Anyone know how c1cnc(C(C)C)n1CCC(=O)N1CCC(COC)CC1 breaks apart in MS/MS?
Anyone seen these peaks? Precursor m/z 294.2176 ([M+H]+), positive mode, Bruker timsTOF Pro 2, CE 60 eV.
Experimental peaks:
{79.0545, 1.00}
{81.0705, 0.73}
{96.0816, 0.37}
{82.0659, 0.18}
{77.0383, 0.15}
{124.1132, 0.14}
{124.0765, 0.13}
{184.1338, 0.12}
{156.1029, 0.09}
{98.0984, 0.09}
{82.0291, 0.09}
{106.0666, 0.09}
{156.1397, 0.06}
{88.0396, 0.06}
{94.0659, 0.05}
{96.0450, 0.05}
CCS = 175.3
